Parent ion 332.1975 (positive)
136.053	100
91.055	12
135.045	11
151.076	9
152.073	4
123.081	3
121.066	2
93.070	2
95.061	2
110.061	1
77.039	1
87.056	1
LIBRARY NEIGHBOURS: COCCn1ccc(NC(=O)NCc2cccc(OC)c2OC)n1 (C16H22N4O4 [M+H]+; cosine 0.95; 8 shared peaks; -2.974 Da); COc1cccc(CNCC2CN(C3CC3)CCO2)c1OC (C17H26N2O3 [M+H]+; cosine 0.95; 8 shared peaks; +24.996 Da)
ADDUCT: [M+H]+
FORMULA: C18H25N3O3
PRECURSOR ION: C18H26N3O3+
FRAGMENTS: 151.076 C9H11O2+, 135.045 C8H7O2+, 91.055 C7H7+
GROUPS: methoxy; secondary amine; benzene ring; pyrazole
SMILES: COc1cccc(CNC2CCCOC2c2cnn(C)c2)c1OC
INSTRUMENT: Bruker timsTOF Pro 2
COLLISION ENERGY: 40 eV
CCS: 177.3
